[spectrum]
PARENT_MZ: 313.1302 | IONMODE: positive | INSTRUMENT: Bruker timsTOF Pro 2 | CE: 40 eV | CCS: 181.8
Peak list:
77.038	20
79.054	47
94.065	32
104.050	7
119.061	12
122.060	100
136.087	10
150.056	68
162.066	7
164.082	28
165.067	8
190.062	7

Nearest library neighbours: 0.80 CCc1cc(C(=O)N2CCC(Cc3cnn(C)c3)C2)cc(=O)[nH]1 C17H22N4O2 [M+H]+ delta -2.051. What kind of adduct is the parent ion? [M+H]+. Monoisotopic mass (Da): 312.1222. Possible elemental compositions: C15H24Cl2F2 (+2.0 ppm), C16H16N4O3 (+2.2 ppm), C8H17F5N4O3 (+2.7 ppm), C10H17N8O2P (+5.5 ppm), C14H13FN8 (-5.8 ppm); 41 CHNOPSFCl formulas within 10 ppm. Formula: C16H16N4O3. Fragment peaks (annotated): 164.082 C8H10N3O+; 150.056 C8H8NO2+; 122.060 C7H8NO+; 119.061 C7H7N2+; 94.065 C6H8N+. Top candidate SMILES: CCc1cc(C(=O)Nc2cc(-c3ccco3)nn2C)cc(=O)[nH]1. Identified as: 6-ethyl-N-[3-(furan-2-yl)-1-methyl-1H-pyrazol-5-yl]-2-oxo-1,2-dihydropyridine-4-carboxamide.
